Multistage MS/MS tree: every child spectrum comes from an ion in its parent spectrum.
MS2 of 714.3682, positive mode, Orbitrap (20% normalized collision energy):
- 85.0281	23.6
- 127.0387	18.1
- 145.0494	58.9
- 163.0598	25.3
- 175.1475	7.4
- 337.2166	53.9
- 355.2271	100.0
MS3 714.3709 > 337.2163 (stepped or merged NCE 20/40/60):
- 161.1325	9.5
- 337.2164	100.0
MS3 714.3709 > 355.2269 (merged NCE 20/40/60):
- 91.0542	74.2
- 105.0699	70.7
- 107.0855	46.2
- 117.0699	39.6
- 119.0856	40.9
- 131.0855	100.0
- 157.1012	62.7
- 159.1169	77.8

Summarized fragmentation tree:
C35H56NO14+ -(C12H27NO12)-> C23H29O2+
C35H56NO14+ -(C12H25NO11)-> C23H31O3+
- In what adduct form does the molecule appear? [M+NH4]+
- Which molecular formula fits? C35H52O14
- Top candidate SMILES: CC12CCC(OC3OC(CO)C(O)C(OC4OC(CO)C(O)C(O)C4O)C3O)CC1=CCC1C2CCC2(C)C(=C3COC(=O)C3)CCC12O
